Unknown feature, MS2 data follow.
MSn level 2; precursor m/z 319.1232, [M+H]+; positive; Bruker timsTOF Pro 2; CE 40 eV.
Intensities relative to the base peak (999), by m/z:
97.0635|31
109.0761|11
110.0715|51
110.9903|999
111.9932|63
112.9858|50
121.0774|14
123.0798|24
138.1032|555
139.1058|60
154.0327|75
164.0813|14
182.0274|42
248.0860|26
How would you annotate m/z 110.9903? C5H3OS+. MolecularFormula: C15H18N4O2S. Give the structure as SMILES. CN(CC(=O)Nc1cc(C2CC2)nn1C)C(=O)c1cccs1. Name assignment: N-(3-cyclopropyl-1-methyl-1H-pyrazol-5-yl)-2-[N-methyl-1-(thiophen-2-yl)formamido]acetamide.
